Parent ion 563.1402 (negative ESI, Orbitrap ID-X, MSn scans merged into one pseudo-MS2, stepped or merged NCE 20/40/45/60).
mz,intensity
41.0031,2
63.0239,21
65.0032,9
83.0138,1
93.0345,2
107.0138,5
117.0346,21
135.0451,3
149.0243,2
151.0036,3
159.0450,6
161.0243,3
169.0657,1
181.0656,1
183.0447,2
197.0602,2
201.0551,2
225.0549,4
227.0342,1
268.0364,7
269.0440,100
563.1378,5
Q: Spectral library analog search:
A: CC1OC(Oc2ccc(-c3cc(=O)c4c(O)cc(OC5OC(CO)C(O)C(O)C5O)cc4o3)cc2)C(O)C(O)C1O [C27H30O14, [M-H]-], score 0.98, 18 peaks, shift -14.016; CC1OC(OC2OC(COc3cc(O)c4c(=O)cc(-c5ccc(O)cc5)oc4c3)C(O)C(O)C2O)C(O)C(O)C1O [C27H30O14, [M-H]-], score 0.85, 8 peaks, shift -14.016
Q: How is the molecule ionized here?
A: [M-H]-
Q: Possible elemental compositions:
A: C26H28O14 (-0.8 ppm), C24H34Cl2N2O7S (+1.9 ppm), C27H30Cl2F4O4 (+3.1 ppm), C29H27ClFN4O3P (-3.3 ppm), C19H30FN8O5PS2 (-4.9 ppm); 390 CHNOPSFCl formulas within 5 ppm
Q: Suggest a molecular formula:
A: C26H28O14
Q: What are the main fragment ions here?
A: 268.0364 C15H8O5-, 117.0346 C8H5O-, 107.0138 C6H3O2-, 65.0032 C4HO-, 63.0239 C5H3-
Q: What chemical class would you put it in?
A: Phenylpropanoids and polyketides > Flavonoids > Flavonoid glycosides
Q: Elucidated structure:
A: O=c1cc(-c2ccc(O)cc2)oc2cc(OC3OC(CO)C(O)C(O)C3OC3OCC(O)(CO)C3O)cc(O)c12
Q: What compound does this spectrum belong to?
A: apiin
